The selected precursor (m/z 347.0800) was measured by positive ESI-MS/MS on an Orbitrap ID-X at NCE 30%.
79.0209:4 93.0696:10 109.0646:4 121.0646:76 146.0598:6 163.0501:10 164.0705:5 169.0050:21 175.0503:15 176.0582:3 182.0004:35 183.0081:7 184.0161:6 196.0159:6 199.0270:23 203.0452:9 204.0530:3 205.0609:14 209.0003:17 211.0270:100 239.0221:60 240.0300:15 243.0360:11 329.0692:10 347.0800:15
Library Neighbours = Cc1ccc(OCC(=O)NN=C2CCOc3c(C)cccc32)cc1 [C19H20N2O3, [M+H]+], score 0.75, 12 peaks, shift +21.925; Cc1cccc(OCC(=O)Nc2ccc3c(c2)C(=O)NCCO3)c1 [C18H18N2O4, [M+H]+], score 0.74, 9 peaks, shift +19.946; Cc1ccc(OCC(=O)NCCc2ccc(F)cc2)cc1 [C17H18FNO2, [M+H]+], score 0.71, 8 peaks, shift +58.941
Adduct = [M+H]+
Neutral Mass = 346.0720
Formula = C17H15ClN2O4
Fragments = 239.0221 C10H8ClN2O3+, 211.0270 C9H8ClN2O2+, 121.0646 C8H9O+
Rdbe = 11
Smiles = Cc1ccc(OCC(=O)NN=Cc2cc3c(cc2Cl)OCO3)cc1
